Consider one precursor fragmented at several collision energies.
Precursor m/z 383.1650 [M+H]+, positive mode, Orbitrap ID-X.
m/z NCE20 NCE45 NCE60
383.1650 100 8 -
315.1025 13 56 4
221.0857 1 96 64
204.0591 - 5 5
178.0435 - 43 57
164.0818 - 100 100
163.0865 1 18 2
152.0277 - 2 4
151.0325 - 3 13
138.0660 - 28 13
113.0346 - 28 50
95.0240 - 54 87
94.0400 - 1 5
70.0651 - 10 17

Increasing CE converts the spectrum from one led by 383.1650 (C19H23N6OS+) to one led by 164.0818 (C8H10N3O+).
1. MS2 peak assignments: 315.1025 C14H15N6OS+, 221.0857 C10H13N4S+, 178.0435 C8H8N3S+, 164.0818 C8H10N3O+, 163.0865 C9H11N2O+, 138.0660 C6H8N3O+, 95.0240 C4H3N2O+, 70.0651 C4H8N+
2. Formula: C19H22N6OS
3. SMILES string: O=C(c1ccnn1C1CCCC1)N1CCN(c2ncnc3ccsc23)CC1
